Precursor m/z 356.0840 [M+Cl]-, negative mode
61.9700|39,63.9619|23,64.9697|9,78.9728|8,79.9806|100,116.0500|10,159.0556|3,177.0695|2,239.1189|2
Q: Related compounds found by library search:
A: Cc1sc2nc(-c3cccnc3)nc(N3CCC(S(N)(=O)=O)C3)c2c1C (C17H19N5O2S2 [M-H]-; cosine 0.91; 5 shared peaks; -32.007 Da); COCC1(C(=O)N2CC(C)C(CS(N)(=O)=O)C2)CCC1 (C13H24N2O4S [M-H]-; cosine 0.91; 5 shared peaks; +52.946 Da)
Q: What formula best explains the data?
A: C15H19N3O3S
Q: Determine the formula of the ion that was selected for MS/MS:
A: C15H19ClN3O3S-
Q: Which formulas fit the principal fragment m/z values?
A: 116.0500 C8H6N-; 79.9806 H2NO2S-; 64.9697 HO2S-; 63.9619 O2S-; 61.9700 NOS-
Q: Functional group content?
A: amide, sulfonamide, benzene ring, indole, piperidine
Q: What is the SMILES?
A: NS(=O)(=O)CC1CCCN(C(=O)c2cc3ccccc3[nH]2)C1
Q: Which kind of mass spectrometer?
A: Orbitrap ID-X
Q: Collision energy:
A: 60% (normalized)
